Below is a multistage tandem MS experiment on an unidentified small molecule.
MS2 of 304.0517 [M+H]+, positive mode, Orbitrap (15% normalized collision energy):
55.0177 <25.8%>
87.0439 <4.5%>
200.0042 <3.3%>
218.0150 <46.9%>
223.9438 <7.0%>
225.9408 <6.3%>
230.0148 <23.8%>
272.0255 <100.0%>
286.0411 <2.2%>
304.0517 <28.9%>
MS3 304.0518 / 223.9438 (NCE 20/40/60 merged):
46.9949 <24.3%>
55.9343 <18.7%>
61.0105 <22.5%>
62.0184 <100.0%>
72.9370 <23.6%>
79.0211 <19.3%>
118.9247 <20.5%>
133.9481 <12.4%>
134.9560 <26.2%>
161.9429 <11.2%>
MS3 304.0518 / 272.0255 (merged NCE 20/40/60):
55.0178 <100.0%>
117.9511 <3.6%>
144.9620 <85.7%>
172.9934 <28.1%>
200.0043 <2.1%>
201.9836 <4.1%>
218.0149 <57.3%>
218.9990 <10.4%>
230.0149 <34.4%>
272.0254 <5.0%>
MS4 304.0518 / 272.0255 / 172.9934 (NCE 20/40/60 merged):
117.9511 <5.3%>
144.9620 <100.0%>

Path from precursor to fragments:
C11H15ClN3O3S+, minus C3H14NO gives C8HClN2O2S+
C11H15ClN3O3S+, minus CH4O gives C10H11ClN3O2S+, minus C4H5NO2 gives C6H6ClN2S+
What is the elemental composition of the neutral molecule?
C11H14ClN3O3S
In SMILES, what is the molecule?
CCSc1ncc(Cl)c(C(=O)NCCC(=O)OC)n1
